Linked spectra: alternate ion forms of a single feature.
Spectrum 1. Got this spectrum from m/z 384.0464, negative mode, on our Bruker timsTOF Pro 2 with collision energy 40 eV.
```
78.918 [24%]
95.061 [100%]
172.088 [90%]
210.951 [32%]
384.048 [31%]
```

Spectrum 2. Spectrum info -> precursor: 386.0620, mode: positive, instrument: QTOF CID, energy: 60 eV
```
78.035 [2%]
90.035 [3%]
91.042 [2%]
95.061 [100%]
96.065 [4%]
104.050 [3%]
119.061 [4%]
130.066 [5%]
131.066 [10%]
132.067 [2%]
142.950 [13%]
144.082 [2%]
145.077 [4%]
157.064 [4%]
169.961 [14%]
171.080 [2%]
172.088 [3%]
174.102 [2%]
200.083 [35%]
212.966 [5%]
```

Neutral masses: 385.0537 from 384.0464 as [M-H]-; 385.0547 from 386.0620 as [M+H]+.
{"formula": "C17H16BrN5O", "fragments": "from the [M-H]- precursor, 210.951 C7H4BrN2O-; 172.088 C10H10N3-; 95.061 C5H7N2-; 78.918 Br-", "smiles": "Cc1cc(C)n(-c2ccc(C(=O)Nc3ccc(Br)c(C)n3)cn2)n1", "name": "N-(5-bromo-6-methylpyridin-2-yl)-6-(3,5-dimethyl-1H-pyrazol-1-yl)pyridine-3-carboxamide"}
